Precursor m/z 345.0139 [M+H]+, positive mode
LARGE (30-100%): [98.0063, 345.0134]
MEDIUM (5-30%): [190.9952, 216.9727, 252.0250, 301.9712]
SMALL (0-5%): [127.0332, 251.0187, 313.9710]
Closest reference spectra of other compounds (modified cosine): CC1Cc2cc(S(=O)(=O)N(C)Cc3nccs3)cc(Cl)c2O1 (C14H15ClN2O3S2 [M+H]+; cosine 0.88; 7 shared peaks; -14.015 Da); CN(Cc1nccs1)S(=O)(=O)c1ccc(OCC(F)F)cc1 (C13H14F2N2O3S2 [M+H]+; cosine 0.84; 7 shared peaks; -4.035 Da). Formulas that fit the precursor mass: C10H5F5N2O6 (-0.4 ppm), C8H14Cl2F3N2O3P (-1.4 ppm), C13H13ClN2O3S2 (+2.9 ppm), C13H7F3N2O4S (-3.6 ppm), C9H17ClF3O2PS2 (+5.2 ppm); 141 CHNOPSFCl formulas within 10 ppm. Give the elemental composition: C13H13ClN2O3S2. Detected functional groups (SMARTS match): sulfonamide, benzene ring, thiazole, aryl chloride. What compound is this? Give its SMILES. CN(Cc1nccs1)S(=O)(=O)c1cc(Cl)cc2c1OCC2. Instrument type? Bruker timsTOF Pro 2. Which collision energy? 20 eV. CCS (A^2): 173.8.
